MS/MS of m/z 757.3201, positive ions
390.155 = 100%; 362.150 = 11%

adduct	[2M+Na]+
neutral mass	367.1644
formula	C19H21N5O3
precursor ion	C38H42N10NaO6+
instrument	Bruker timsTOF Pro 2
collision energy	20/40/60 eV combined
ccs	264.7
